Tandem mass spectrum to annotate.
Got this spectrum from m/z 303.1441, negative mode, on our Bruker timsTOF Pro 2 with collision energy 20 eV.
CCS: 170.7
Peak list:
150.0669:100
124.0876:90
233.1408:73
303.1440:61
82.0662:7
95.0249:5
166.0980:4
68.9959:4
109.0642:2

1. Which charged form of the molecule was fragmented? [M-H]-
2. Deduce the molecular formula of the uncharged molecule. C13H19F3N4O
3. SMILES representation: CCc1nn(C)cc1NC(=O)NC(C)(C1CC1)C(F)(F)F
